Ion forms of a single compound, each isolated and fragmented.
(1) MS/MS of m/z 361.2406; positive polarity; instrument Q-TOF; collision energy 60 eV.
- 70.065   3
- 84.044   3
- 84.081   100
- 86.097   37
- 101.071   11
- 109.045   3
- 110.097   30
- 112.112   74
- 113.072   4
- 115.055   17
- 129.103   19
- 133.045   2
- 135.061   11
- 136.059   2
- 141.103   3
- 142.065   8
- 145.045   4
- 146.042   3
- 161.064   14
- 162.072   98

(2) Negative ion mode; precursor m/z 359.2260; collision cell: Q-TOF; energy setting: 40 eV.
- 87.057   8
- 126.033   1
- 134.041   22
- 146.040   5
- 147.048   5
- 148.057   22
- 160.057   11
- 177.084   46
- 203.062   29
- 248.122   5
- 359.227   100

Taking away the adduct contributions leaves 360.2333 from 361.2406 as [M+H]+; 360.2333 from 359.2260 as [M-H]-.
- Top-ranked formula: C20H29FN4O
- Peak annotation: from the [M+H]+ precursor, 162.072 C10H9FN+, 112.112 C7H14N+, 110.097 C7H12N+, 86.097 C5H12N+, 84.081 C5H10N+
- Chemical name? 3-ethyl-1-[2-(5-fluoro-1H-indol-3-yl)ethyl]-3-[3-(pyrrolidin-1-yl)propyl]urea
- SMILES: N1(CCCN(CC)C(=O)NCCc2c[nH]c3ccc(F)cc23)CCCC1
